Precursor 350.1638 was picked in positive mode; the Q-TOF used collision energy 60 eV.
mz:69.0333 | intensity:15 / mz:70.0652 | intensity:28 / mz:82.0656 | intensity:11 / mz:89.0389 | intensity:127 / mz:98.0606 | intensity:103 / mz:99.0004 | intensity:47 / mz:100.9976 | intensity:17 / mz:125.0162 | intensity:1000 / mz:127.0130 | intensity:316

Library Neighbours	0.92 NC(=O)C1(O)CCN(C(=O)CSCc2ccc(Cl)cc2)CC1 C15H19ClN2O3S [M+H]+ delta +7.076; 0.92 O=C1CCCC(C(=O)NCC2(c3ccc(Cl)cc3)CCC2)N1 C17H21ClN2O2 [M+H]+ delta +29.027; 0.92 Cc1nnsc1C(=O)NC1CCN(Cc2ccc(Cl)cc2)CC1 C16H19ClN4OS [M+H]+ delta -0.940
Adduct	[M+H]+
Formula	C18H24ClN3O2
Precursor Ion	C18H25ClN3O2+
Fragments	125.0162 C7H6Cl+, 98.0606 C5H8NO+, 89.0389 C7H5+
Smiles	O=C(CN1CCCC1=O)NC1CCN(Cc2ccc(Cl)cc2)CC1
